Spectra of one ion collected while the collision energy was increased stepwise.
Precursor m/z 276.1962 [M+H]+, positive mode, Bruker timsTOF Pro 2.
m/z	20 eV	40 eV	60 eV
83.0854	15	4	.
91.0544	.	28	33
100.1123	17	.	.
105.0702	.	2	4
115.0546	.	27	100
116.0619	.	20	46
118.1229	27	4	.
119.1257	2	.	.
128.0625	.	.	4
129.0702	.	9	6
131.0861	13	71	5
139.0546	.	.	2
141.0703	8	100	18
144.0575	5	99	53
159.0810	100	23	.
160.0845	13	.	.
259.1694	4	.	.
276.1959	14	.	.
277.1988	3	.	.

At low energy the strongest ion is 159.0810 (C11H11O+), but at high energy 115.0546 (C9H7+) outgrows it.
Fragments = 159.0810 C11H11O+; 144.0575 C10H8O+; 141.0703 C11H9+; 131.0861 C10H11+; 118.1229 C6H16NO+; 116.0619 C9H8+; 115.0546 C9H7+; 100.1123 C6H14N+
Formula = C17H25NO2
Smiles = C(C)(C)CC(CO)NC(=O)C1CC1c1ccccc1C
